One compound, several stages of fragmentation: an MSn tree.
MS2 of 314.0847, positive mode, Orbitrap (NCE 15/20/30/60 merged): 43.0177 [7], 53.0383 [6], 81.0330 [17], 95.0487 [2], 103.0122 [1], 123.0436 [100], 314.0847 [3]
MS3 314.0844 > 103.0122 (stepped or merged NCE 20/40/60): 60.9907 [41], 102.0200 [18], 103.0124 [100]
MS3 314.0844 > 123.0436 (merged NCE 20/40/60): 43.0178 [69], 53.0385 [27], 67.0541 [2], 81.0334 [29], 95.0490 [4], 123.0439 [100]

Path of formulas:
C17H16NO3S+ -(C10H9NOS)-> C7H7O2+
- Precursor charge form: [M+H-H2O]+
- Which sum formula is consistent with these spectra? C17H17NO4S
- Canonical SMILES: Cc1cc(C(=O)NCC(O)(c2ccsc2)c2ccco2)c(C)o1
